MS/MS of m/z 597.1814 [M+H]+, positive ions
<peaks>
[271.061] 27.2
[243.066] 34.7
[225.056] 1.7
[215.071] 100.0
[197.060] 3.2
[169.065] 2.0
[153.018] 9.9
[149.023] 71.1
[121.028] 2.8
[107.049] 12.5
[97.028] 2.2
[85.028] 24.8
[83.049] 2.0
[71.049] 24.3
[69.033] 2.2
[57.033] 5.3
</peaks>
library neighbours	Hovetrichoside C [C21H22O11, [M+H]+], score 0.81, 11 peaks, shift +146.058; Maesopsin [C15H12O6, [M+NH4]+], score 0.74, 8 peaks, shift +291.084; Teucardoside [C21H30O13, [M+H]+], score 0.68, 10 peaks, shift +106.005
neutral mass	596.1741
candidate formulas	C27H32O15 (0.0 ppm), C34H30Cl2N4O2 (-0.8 ppm), C15H32F4N6O12S (+1.0 ppm), C33H21F5N6 (-1.1 ppm), C38H29FN2S2 (-2.5 ppm); 430 CHNOPSFCl formulas within 5 ppm
formula	C27H32O15
rdbe	12
class	Flavonoid glycosides
smiles	CC1OC(OCC2OC(Oc3cc(O)cc4c3C(=O)C(O)(Cc3ccc(O)cc3)O4)C(O)C(O)C2O)C(O)C(O)C1O
instrument	Orbitrap ID-X
collision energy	NCE 60
